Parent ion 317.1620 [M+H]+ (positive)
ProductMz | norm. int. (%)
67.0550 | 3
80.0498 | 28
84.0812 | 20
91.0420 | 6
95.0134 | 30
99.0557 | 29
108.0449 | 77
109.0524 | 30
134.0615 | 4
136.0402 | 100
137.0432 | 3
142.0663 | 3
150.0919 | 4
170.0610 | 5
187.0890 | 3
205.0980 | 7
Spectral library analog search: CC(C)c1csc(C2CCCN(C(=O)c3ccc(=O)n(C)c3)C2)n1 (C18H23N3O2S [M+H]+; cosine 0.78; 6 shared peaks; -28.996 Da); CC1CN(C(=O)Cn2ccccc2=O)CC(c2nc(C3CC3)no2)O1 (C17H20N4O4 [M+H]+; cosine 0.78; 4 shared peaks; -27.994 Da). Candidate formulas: C9H26ClN6O2P (+1.2 ppm), C15H28Cl2F2 (+3.5 ppm), C16H20N4O3 (+3.7 ppm); 35 CHNOPSFCl formulas within 10 ppm. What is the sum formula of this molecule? C16H20N4O3. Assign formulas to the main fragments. 136.0402 C7H6NO2+, 108.0449 C6H6NO+, 99.0557 C4H7N2O+. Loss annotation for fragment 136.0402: C9H15N3O. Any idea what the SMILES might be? c1cc(O)nc(C)c1C(=O)NC1CCCC1Oc1cnn(C)c1. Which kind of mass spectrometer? Bruker timsTOF Pro 2. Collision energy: 60 eV.
